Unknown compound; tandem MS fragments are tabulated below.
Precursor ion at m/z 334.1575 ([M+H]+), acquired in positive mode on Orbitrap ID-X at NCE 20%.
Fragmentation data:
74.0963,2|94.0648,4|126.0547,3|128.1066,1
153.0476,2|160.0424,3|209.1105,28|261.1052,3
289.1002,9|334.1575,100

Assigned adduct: [M+H]+. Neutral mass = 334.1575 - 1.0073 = 333.1502 Da.
A 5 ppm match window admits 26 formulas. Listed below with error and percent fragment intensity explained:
C17H23N3O2S -2.6 ppm, 100%
C8H25FN7O2PS -3.0 ppm, 84%
C9H25ClFN7OS -3.5 ppm, 81%
Highest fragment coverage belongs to C17H23N3O2S, which deviates by -2.6 ppm and has RDBE 8.
Product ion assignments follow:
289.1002 C15H17N2O2S+, loss of dimethylamine or ethylamine (C2H7N)
209.1105 C11H17N2S+, loss of C6H7NO2
160.0424 C6H10NO2S+, loss of C11H14N2
126.0547 C6H8NO2+, loss of C11H16N2S
94.0648 C6H8N+, loss of C11H16N2O2S
Assign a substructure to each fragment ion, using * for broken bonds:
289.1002 *C(=O)CC1SC(=Nc2ccccc2)N(CCCC)C1=O
209.1105 *SC(=Nc1ccccc1)N(*)CCCC
160.0424 *SC(CC(=O)NCC)C(*)=O
126.0547 *C(=O)C(*)CC(=O)NCC
Taken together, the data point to CCCCN1C(=O)C(CC(=O)NCC)SC1=Nc1ccccc1 (C17H23N3O2S).
